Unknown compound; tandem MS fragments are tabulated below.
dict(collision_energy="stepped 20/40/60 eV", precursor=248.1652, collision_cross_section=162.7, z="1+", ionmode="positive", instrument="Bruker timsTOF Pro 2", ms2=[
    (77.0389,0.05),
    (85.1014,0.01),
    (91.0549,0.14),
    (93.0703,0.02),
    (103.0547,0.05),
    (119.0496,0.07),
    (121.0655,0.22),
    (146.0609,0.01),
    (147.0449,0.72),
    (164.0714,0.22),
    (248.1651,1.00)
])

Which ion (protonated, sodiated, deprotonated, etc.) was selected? [M+H]+. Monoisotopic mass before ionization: 247.1572. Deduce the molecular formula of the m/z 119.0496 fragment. C8H7O+. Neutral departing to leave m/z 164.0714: C6H12. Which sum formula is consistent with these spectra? C15H21NO2. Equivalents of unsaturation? 6. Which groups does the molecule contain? amide, benzene ring. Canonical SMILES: CCC(CC)CNC(=O)c1ccc2c(c1)CCO2.
